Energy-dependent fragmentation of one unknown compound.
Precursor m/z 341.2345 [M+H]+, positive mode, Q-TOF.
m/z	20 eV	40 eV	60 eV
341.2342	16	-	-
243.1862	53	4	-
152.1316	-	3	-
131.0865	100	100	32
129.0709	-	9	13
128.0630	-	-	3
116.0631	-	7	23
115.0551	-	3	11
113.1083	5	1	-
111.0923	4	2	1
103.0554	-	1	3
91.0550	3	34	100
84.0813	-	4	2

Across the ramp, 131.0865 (C10H11+) is the base peak at the low end and 91.0550 (C7H7+) at the high end.
formula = C20H28N4O
smiles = CCc1noc(C(C)N2CCN(CC(C)=Cc3ccccc3)CC2)n1
